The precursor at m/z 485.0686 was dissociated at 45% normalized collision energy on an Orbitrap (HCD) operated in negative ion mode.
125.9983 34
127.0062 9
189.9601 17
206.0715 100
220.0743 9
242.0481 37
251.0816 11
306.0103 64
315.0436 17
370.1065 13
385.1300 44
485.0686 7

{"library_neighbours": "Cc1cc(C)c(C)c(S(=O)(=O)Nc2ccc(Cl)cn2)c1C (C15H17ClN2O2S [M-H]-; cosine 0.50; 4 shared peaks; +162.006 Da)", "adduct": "[M-H]-", "formula": "C22H19ClN4O5S", "fragments": "127.0062 C5H4ClN2-", "groups": "methoxy; sulfonamide; benzene ring; pyridine; aryl chloride", "smiles": "COc1ccc(-c2nnc(-c3ccc(C)c(S(=O)(=O)Nc4ccc(Cl)cn4)c3)o2)cc1OC", "name": "N-(5-CHLOROPYRIDIN-2-YL)-5-[5-(3,4-DIMETHOXYPHENYL)-1,3,4-OXADIAZOL-2-YL]-2-METHYLBENZENE-1-SULFONAMIDE"}
